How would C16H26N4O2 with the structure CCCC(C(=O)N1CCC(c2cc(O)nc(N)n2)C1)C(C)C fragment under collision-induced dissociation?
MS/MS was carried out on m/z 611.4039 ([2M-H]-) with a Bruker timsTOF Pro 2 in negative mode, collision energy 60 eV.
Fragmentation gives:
305.199[100](C16H25N4O2-) 263.176[31] 262.193[4](C15H24N3O-) 179.094[4](C8H11N4O-)
